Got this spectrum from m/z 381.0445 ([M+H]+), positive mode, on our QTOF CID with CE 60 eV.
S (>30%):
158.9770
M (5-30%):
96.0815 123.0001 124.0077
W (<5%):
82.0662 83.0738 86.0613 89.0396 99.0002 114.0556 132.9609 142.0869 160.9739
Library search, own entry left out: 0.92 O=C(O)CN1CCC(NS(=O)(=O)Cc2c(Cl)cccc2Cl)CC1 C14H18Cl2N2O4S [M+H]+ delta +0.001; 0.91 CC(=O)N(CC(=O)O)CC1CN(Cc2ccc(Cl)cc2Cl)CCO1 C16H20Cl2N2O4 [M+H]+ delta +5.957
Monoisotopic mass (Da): 380.0364
Proposed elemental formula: C14H18Cl2N2O4S
What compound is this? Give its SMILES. O=C(O)CN1CCC(NS(=O)(=O)Cc2cc(Cl)cc(Cl)c2)CC1
